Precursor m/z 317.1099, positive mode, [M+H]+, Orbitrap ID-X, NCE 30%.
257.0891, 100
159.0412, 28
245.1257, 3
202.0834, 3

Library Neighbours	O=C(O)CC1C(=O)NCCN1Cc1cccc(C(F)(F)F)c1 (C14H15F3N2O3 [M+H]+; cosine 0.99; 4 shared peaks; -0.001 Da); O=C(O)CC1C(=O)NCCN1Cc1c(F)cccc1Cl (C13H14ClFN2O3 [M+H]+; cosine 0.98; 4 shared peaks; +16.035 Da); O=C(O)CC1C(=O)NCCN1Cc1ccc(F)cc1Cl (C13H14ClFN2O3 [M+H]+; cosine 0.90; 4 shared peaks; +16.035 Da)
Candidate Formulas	C12H17F5N2S (-2.0 ppm), C14H15F3N2O3 (-2.7 ppm), C9H21N2O8P (-2.9 ppm), C11H24O6S2 (+3.8 ppm); 33 CHNOPSFCl formulas within 5 ppm
Formula	C14H15F3N2O3
Precursor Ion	C14H16F3N2O3+
Fragments	257.0891 C12H12F3N2O+; 245.1257 C12H16F3N2+; 202.0834 C10H11F3N+; 159.0412 C8H6F3+
Smiles	N1CCN(Cc2ccccc2C(F)(F)F)C(CC(=O)O)C1=O
